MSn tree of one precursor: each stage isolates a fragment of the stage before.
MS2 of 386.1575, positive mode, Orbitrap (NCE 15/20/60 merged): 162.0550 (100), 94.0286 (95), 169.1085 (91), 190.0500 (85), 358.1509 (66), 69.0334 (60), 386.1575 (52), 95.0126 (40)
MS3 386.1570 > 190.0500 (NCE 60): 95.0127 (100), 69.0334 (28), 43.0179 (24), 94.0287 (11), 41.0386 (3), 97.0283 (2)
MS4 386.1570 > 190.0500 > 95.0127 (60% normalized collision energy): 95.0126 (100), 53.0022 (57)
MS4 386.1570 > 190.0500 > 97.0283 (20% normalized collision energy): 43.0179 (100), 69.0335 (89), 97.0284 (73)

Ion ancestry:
C17H20N7O4+ -(C7H12N6O)-> C10H8NO3+
Ionized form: [M+H]+
What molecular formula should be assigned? C17H19N7O4
Molecular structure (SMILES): Cc1oc(-c2ccco2)nc1CC(=O)N1CCN(C(=O)Cn2cnnn2)CC1
